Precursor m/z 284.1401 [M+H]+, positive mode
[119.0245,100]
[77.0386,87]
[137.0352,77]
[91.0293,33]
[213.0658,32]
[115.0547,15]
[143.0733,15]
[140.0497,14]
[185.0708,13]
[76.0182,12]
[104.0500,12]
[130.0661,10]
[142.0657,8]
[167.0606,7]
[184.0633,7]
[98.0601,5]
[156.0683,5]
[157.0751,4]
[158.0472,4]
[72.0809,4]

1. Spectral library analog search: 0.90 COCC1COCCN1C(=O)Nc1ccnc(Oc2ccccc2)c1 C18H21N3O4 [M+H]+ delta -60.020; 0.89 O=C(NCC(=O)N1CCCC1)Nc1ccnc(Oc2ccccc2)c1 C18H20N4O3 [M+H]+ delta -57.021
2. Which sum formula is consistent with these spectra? C16H17N3O2
3. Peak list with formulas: 213.0658 C12H9N2O2+; 185.0708 C11H9N2O+; 143.0733 C10H9N+; 140.0497 C10H6N+; 137.0352 C6H5N2O2+; 119.0245 C6H3N2O+; 91.0293 C5H3N2+; 77.0386 C6H5+
4. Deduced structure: O=C(Nc1ccnc(Oc2ccccc2)c1)N1CCCC1
5. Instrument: Bruker timsTOF Pro 2
6. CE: 60 eV
7. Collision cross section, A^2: 170.0
